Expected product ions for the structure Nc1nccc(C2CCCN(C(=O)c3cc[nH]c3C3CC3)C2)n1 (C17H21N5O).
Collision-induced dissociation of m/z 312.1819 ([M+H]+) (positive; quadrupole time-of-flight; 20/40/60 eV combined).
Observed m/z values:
LARGE (over 30%): 179.1296 [C9H15N4+], 134.0605 [C8H8NO+], 106.0657 [C7H8N+] | MEDIUM (5 to 30%): 312.1825 [C17H22N5O+], 150.1030 [C8H12N3+], 79.0548, 77.0392 [C6H5+]
Ion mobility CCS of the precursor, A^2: 170.4
